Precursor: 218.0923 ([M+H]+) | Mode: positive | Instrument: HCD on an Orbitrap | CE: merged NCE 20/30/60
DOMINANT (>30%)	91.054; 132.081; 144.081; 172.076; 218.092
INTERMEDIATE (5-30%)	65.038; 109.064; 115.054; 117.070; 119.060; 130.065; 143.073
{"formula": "C11H11N3O2", "smiles": "Cc1ccc(-n2nnc(C(=O)O)c2C)cc1"}
